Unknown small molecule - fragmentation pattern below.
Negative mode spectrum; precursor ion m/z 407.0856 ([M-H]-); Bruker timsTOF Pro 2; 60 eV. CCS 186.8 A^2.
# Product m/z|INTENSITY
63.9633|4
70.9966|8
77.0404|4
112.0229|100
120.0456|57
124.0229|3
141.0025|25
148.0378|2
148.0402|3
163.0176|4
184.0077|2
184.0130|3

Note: [M-H]- assumed; M = 407.0856 + 1.0073 = 408.0929 Da.
Of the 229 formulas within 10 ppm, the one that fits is C17H20N4O4S2 (+0.7 ppm, RDBE 10).
Main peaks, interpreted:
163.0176 C4H7N2O3S-, loss of C13H12N2OS
141.0025 C6H5O2S-, loss of C11H14N4O2S
124.0229 C6H6NS-, loss of C11H13N3O4S
120.0456 C7H6NO-, loss of C10H13N3O3S2
112.0229 C5H6NS-, loss of C12H13N3O4S
77.0404 C6H5-, loss of C11H14N4O4S2
63.9633 O2S-, loss of C17H19N4O2S
Answer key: N-[2-(2-methyl-1,3-thiazol-4-yl)ethyl]-3-[(3-oxopiperazin-1-yl)sulfonyl]benzamide (C17H20N4O4S2); SMILES Cc1nc(CCNC(=O)c2cccc(S(=O)(=O)N3CCNC(=O)C3)c2)cs1
